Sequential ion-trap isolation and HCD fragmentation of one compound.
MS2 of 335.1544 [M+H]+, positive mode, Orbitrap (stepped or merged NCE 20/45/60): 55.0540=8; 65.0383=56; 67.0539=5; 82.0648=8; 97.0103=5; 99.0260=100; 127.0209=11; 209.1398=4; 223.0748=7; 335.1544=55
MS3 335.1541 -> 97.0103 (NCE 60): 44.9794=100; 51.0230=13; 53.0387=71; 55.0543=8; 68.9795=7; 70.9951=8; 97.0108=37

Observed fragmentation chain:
C16H23N4O2S+ -(C11H18N4O2)-> C5H5S+
Q: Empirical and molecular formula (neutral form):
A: C16H22N4O2S
Q: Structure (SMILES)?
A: O=C(N1CCC(n2nc(C3CC3)[nH]c2=O)CC1)C12CSC(C1)C2
